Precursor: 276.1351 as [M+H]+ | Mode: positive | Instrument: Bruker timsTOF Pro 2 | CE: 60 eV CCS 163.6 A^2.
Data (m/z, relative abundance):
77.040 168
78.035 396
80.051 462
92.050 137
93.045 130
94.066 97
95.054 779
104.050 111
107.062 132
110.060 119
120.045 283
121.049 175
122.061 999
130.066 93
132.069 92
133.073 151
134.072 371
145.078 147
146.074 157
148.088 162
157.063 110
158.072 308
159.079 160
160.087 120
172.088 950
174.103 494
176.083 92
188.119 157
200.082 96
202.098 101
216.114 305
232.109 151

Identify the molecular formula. C14H17N3O3
In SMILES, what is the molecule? COC(=O)C1CCn2c(nnc2-c2cc(C)oc2C)C1
Give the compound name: methyl 3-(2,5-dimethylfuran-3-yl)-5H,6H,7H,8H-[1,2,4]triazolo[4,3-a]pyridine-7-carboxylate
